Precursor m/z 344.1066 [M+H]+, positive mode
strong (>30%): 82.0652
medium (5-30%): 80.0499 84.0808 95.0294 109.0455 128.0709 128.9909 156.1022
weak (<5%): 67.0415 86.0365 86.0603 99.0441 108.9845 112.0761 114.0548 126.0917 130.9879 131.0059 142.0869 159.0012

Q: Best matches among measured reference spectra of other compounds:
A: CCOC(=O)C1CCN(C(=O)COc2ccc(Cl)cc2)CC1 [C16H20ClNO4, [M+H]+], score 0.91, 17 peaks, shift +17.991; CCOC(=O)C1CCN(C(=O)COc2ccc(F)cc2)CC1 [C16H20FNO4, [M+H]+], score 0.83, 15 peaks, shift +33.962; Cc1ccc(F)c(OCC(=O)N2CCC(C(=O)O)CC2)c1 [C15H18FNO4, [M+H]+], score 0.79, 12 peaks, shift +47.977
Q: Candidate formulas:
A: C9H18F5N3O3S (+1.2 ppm), C16H19ClFNO4 (+1.9 ppm), C8H17F4N3O7 (-2.7 ppm), C12H15F2N7OS (-9.8 ppm); 76 CHNOPSFCl formulas within 10 ppm
Q: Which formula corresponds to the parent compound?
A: C16H19ClFNO4
Q: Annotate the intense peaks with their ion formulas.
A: 128.9909 C6H3ClF+; 84.0808 C5H10N+; 82.0652 C5H8N+
Q: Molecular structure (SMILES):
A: CCOC(=O)C1CCN(C(=O)COc2ccc(F)cc2Cl)CC1
Q: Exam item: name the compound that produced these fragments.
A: ethyl 1-[2-(2-chloro-4-fluorophenoxy)acetyl]piperidine-4-carboxylate
Q: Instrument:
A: Bruker timsTOF Pro 2
Q: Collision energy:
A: 60 eV
Q: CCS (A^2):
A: 178.7
